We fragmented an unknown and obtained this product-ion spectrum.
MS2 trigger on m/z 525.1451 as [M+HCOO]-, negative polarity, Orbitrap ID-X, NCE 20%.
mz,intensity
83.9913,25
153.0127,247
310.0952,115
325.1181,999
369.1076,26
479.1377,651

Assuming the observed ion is [M+HCOO]-, M is 525.1451 - 44.9982 = 480.1469 Da.
Mass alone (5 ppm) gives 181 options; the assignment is C24H24N4O5S, error +0.3 ppm, RDBE 15.
Top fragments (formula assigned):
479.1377 C24H23N4O5S-, loss of formic acid from the adduct (CH2O2)
153.0127 C6H5N2OS-, loss of C19H20N2O6
Fragment-to-structure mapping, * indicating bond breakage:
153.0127 *C(=O)NC(C)c1nccs1
Hence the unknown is CC(NC(=O)Nc1ccc(Oc2ccnc3cc(OC)c(OC)cc23)cc1OC)c1nccs1, corresponding to C24H24N4O5S.
What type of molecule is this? Organic oxygen compounds > Organooxygen compounds > Ethers
